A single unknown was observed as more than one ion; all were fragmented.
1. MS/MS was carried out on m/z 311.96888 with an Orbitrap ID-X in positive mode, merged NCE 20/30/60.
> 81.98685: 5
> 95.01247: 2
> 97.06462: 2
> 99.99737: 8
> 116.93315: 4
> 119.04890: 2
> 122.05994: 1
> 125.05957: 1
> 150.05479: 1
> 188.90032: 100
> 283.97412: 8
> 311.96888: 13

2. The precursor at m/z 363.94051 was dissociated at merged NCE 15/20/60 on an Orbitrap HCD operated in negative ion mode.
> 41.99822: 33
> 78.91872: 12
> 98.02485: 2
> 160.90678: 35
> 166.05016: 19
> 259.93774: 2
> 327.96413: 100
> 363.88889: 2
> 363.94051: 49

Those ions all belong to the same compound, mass 328.9722 from 311.96888 as [M+H-H2O]+, 328.9711 from 363.94051 as [M+Cl]-.
Proposed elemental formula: C12H12BrNO3S
Fragment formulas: from the [M+H-H2O]+ precursor, 283.97412 C11H11BrNOS+, 188.90032 C5H2BrOS+, 81.98685 C4H2S+
Connectivity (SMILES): CC(O)(CNC(=O)c1cc(Br)cs1)c1ccco1
